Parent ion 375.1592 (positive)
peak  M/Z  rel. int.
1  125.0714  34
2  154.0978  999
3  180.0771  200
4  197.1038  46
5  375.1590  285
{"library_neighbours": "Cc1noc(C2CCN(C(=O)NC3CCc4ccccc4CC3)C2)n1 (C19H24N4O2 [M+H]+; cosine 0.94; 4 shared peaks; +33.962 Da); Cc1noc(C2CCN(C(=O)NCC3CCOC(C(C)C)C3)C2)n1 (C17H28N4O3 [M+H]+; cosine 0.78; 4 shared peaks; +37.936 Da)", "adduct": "[M+H]+", "formula": "C19H23ClN4O2", "precursor_ion": "C19H24ClN4O2+", "fragments": "197.1038 C8H13N4O2+; 180.0771 C8H10N3O2+; 154.0978 C7H12N3O+", "rdbe": "10", "smiles": "o1nc(C)nc1C1CCN(C(=O)NC2CCC(c3ccc(Cl)cc3)C2)C1", "name": "N-[3-(4-chlorophenyl)cyclopentyl]-3-(3-methyl-1,2,4-oxadiazol-5-yl)pyrrolidine-1-carboxamide", "instrument": "Bruker timsTOF Pro 2", "collision_energy": "20 eV", "ccs": "196.8"}
